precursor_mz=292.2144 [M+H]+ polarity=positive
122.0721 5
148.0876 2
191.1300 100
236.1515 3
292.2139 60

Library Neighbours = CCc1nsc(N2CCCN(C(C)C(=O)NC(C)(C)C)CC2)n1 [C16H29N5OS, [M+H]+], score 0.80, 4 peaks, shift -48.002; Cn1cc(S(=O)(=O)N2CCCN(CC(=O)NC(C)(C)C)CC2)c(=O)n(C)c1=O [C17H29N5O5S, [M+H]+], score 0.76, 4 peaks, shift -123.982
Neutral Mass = 291.2059
Formula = C15H25N5O
Smiles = CC(C(=O)NC(C)(C)C)N1CCN(c2ncccn2)CC1
Instrument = Bruker timsTOF Pro 2
Collision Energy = 20 eV
Ccs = 174.1
